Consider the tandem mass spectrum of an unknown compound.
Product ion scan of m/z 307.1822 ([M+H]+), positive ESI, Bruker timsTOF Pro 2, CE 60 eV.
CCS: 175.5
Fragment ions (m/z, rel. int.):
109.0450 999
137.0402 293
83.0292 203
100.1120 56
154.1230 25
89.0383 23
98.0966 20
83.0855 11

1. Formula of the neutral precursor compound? C17H23FN2O2
2. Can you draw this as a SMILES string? Cc1ccc(F)cc1C(=O)NCCC(=O)N1CCCCCC1
